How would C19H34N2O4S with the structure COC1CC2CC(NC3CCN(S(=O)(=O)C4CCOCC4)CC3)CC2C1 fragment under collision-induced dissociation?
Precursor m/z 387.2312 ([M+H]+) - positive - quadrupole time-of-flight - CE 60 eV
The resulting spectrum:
77.040, 26
79.055, 100
82.066, 6
84.081, 15
85.065, 8
91.055, 18
96.082, 14
98.097, 32
107.086, 24
124.113, 16
129.049, 5
150.129, 5
